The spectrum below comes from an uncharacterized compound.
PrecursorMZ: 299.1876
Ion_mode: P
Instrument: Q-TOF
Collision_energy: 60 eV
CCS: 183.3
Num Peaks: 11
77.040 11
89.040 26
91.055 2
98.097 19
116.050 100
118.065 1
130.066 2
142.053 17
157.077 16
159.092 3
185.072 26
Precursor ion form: [M+H]+
Fragment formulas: 185.072 C11H9N2O+; 142.053 C9H6N2+; 98.097 C6H12N+
m/z 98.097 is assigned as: C6H12N+
Motif-indicating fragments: 77.040 = phenyl
Q: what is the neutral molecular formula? C17H22N4O
Elucidated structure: Cn1nc(-c2ccccc2)cc1C(=O)NCC1CCNCC1
